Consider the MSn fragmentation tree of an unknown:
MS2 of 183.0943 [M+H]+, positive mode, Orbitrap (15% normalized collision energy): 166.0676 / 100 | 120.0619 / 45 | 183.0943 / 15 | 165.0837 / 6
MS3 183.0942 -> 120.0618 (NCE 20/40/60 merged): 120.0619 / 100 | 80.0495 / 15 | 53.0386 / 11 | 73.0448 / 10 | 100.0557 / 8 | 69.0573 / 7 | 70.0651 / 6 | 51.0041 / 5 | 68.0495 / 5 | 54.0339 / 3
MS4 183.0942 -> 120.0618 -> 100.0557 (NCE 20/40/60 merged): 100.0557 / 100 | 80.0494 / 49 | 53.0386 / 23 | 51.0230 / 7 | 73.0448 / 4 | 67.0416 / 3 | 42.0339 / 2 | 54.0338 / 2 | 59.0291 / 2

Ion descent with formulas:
C6H13F2N2O2+ -(CH5NO2)-> C5H8F2N+ -(FH)-> C5H7FN+
formula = C6H12F2N2O2
class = Amino acids, peptides, and analogues
smiles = NCCCC(N)(C(=O)O)C(F)F
name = Eflornithine
